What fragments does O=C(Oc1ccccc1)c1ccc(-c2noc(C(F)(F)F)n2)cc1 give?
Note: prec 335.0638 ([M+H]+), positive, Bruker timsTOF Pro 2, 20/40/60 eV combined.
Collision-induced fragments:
{"mz_array": [68.9954, 75.0232, 90.0341, 116.0373, 118.0289, 135.0359, 144.0323, 163.0321, 193.0205, 213.0287, 241.0228], "intensity_array": [5, 4, 7, 15, 3, 4, 17, 3, 2, 2, 100], "ann": ["CF3+", "C6H3+", "", "C7H4N2+", "", "", "C8H4N2O+", "", "C9H3F2N2O+", "", "C10H4F3N2O2+"]}
Collision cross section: 174.0
